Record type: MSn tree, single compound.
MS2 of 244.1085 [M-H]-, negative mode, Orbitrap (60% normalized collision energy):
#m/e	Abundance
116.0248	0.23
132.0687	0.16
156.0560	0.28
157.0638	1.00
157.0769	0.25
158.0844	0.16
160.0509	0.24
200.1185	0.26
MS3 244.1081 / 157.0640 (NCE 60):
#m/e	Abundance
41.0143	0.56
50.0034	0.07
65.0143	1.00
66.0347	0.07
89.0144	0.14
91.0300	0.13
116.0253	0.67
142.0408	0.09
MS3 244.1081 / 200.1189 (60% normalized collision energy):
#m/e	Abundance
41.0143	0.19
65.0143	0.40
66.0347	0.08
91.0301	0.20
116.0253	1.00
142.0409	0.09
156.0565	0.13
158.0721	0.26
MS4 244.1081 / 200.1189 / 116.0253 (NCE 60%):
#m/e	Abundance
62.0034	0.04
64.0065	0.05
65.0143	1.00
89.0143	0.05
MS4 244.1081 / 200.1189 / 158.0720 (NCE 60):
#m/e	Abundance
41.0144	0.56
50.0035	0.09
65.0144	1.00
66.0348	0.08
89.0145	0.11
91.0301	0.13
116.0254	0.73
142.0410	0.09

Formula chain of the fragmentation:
C13H14N3O2-, minus C4H7O2 gives C9H7N3-
C13H14N3O2-, minus CO2 gives C12H14N3-, minus C6H12 gives C6H2N3-
C13H14N3O2-, minus CO2 gives C12H14N3-, minus C3H6 gives C9H8N3-
{"formula": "C13H15N3O2", "smiles": "CC(C)n1ncc2c(C(=O)O)cc(C3CC3)nc21"}
